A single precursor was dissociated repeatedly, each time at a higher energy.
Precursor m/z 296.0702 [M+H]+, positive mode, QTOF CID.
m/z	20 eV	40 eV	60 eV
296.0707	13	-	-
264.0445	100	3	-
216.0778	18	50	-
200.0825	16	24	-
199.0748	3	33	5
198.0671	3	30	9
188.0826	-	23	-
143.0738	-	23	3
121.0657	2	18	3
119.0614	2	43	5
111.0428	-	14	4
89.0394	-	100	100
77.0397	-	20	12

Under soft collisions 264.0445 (C11H10N3O3S+) leads; under hard collisions 89.0394 (C7H5+) leads.
Product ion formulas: 264.0445 C11H10N3O3S+; 121.0657 C8H9O+; 89.0394 C7H5+; 77.0397 C6H5+. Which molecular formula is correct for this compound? C12H13N3O4S. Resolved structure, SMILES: c1(S(=O)(=O)Nc2ccc(O)nn2)cccc(COC)c1.
